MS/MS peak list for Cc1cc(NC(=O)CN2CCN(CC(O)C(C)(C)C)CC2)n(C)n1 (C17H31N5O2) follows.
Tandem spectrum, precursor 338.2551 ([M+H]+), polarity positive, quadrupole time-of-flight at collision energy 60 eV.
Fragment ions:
- Large: 97.0764 [C5H9N2+],98.0840 [C5H10N2+]
- Medium: 83.0607 [C4H7N2+],86.0602 [C4H8NO+],100.0759 [C5H10NO+],111.0918 [C6H11N2+],124.1001 [C7H12N2+],143.1187 [C7H15N2O+]
